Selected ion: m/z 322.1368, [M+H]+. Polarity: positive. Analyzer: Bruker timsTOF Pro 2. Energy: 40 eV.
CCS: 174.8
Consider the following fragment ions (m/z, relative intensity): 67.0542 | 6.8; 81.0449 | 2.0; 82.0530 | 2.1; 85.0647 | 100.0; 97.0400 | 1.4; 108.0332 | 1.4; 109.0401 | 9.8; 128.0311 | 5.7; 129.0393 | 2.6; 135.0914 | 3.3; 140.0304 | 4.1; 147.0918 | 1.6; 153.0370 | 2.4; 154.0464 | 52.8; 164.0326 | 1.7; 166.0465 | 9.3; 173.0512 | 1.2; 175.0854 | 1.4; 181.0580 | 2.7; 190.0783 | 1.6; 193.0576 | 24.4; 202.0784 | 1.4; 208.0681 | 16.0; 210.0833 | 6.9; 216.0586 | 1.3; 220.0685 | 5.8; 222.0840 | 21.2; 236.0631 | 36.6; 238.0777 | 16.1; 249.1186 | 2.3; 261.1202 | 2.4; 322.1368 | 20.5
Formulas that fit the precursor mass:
C18H21ClFNO (-0.1 ppm), C17H21FNO2P (+0.4 ppm), C13H18F3N3O3 (-1.6 ppm), C16H17F2N3O2 (+2.0 ppm); 41 CHNOPSFCl formulas within 10 ppm
Predicted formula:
C16H17F2N3O2
Neutral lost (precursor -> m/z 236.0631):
C5H10O
Hydrogen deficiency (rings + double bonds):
9
2D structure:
Cc1c(NC(=O)C2(C)CCOC2)cnn1-c1ccc(F)cc1F
